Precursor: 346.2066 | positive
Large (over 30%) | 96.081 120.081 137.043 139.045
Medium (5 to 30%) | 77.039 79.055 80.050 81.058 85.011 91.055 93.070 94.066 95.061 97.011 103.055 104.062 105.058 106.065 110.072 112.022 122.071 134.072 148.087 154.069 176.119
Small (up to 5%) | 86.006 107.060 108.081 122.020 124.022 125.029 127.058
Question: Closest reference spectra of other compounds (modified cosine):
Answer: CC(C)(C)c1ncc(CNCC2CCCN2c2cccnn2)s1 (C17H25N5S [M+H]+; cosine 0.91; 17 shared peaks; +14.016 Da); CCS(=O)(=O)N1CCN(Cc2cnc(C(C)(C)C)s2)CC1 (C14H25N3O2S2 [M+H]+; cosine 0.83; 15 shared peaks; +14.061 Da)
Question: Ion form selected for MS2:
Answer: [M+H]+
Question: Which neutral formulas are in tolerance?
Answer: C18H27N5S (+1.8 ppm), C16H29FN3O2P (+3.4 ppm), C20H28ClN3 (+6.2 ppm), C10H26ClF2N9 (+7.4 ppm); 24 CHNOPSFCl formulas within 10 ppm
Question: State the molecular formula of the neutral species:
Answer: C18H27N5S
Question: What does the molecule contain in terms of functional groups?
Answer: secondary amine, piperidine, thiazole
Question: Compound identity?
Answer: N-[(2-tert-butyl-1,3-thiazol-5-yl)methyl]-1-(6-methylpyridazin-3-yl)piperidin-3-amine
Question: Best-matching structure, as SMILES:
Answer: Cc1ccc(N2CCCC(NCc3cnc(C(C)(C)C)s3)C2)nn1
Question: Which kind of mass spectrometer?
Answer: Bruker timsTOF Pro 2
Question: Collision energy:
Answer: 60 eV
Question: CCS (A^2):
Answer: 183.6
